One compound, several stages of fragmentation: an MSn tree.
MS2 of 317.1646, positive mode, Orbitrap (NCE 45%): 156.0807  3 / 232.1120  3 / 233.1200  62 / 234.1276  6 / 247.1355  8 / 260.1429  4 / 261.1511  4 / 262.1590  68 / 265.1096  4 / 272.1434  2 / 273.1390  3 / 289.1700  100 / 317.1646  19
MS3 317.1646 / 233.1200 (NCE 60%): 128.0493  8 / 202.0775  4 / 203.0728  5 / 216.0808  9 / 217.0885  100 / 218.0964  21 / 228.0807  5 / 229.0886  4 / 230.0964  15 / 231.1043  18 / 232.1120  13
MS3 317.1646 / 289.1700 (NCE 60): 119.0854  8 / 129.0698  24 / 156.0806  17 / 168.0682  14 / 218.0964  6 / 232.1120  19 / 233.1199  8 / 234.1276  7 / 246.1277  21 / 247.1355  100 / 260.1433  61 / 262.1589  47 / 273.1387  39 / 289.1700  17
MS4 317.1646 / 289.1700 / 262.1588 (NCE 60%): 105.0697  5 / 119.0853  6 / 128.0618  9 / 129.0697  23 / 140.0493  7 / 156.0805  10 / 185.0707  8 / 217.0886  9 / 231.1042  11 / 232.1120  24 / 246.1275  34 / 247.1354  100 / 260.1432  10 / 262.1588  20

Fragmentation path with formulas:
C21H21N2O+, minus C4H6NO gives C17H15N+
C21H21N2O+, minus CO gives C20H21N2+, minus CHN gives C19H20N+
- Which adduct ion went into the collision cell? [M+H]+
- Proposed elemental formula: C21H20N2O
- Molecular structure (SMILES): Cc1ccc(-c2cc(C(=O)NC3CC3)c3ccccc3n2)c(C)c1
